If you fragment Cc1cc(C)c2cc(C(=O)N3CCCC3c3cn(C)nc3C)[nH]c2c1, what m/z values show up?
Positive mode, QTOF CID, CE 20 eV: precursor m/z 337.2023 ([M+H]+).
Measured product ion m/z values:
dominant:
172.076 [C11H10NO+] 337.203 [C20H25N4O+]
intermediate:
192.114 [C10H14N3O+] 241.134 [C15H17N2O+]
minor:
146.097 [C10H12N+] 149.108 [C9H13N2+] 166.135 [C9H16N3+]
